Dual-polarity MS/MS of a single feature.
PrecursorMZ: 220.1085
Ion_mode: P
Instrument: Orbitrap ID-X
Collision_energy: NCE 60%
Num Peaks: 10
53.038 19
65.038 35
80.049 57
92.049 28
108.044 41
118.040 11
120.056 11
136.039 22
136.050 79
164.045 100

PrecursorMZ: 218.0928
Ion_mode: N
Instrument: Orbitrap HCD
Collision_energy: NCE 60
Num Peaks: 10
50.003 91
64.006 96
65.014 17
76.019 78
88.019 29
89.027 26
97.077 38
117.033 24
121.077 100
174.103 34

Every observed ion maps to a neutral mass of 219.1012 from 220.1085 as [M+H]+, 219.1001 from 218.0928 as [M-H]-.
- What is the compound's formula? C11H13N3O2
- Annotated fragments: from the [M+H]+ precursor, 164.045 C7H6N3O2+, 136.050 C6H6N3O+, 120.056 C6H6N3+, 118.040 C6H4N3+
- SMILES: CC(C)Cn1ncc2cc(C(=O)O)cnc21
- What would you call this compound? 1-(2-methylpropyl)-1H-pyrazolo[3,4-b]pyridine-5-carboxylic acid
